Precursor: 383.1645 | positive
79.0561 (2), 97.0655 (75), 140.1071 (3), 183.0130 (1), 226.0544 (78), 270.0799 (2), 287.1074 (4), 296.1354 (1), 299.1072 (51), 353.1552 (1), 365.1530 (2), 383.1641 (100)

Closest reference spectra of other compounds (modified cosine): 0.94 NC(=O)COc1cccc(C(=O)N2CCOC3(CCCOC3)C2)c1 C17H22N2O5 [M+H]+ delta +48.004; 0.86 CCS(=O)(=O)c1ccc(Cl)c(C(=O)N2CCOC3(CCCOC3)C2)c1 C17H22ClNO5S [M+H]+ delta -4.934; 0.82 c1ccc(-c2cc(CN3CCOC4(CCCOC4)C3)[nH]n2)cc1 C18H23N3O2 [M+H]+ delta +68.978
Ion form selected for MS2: [M+H]+
Q: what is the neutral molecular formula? C18H26N2O5S
Putative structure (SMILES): CCNS(=O)(=O)c1ccc(C)c(C(=O)N2CCOC3(CCCOC3)C2)c1
Instrument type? Bruker timsTOF Pro 2
Which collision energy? 20 eV
Collision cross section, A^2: 188.1
